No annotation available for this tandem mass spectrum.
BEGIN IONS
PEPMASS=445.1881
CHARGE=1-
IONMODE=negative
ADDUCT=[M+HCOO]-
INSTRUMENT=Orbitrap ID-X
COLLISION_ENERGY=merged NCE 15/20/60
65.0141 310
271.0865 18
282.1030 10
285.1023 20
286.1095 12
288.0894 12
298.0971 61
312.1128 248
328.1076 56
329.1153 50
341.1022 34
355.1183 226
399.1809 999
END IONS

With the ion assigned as [M+HCOO]-, the free molecule has mass 445.1881 - 44.9982 = 400.1899.
52 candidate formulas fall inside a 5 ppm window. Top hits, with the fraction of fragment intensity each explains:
C24H24N4O2 -0.1 ppm, 96%
C16H28N6O4S +1.6 ppm, 95%
C19H24F4N4O +3.2 ppm, 95%
C11H29ClN10O2S +3.7 ppm, 96%
C17H21FN10O +3.8 ppm, 95%
Equal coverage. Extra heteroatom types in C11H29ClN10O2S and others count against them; C24H24N4O2 stands (-0.1 ppm, RDBE 15).
Major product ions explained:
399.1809 C24H23N4O2-, loss of formic acid from the adduct (CH2O2)
355.1183 C21H15N4O2-, loss of C4H10O2
328.1076 C20H14N3O2-, loss of C5H11NO2
312.1128 C20H14N3O-, loss of C5H11NO3
65.0141 C3HN2-, loss of C22H24N2O4
Which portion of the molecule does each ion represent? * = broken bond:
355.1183 *C1(c2cc(CO)cc(-c3ccccc3)c2)C(C#N)=C(N)Oc2n[nH]c(C)c21
328.1076 *C1=C(N)Oc2n[nH]c(C)c2C1(*)c1cc(CO)cc(-c2ccccc2)c1
65.0141 *C(N)=C(*)C#N
Confirmed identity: SHIN1, C24H24N4O2, C1(c2cc(CO)cc(-c3ccccc3)c2)(C(C)C)C(C#N)=C(N)Oc2n[nH]c(C)c21
